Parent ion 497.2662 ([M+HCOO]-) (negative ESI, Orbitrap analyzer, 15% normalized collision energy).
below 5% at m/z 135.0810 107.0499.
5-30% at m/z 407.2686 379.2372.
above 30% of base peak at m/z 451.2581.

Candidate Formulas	C18H38FN6O4P (+0.8 ppm), C27H36N2O4 (+1.1 ppm), C24H37FN2O5 (-1.4 ppm); 43 CHNOPSFCl formulas within 5 ppm
Formula	C27H36N2O4
Np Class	Terpenoids / Diterpenoids / Abietane diterpenoids
Groups	carboxylic acid, amide, aniline nitrogen, benzene ring, piperidine
Smiles	c1(OCC)cc(CC(=O)NC(CC(C)C)c2ccccc2N2CCCCC2)ccc1C(=O)O
Name	Repaglinide
